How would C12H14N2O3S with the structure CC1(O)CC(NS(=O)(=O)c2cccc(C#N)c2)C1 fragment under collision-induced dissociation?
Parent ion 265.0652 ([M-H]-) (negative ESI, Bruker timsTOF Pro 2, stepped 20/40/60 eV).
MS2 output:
77.965 5
79.982 2
102.035 8
116.051 2
117.046 47
118.030 3
181.008 100
207.023 3
265.066 11
CCS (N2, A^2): 158.5
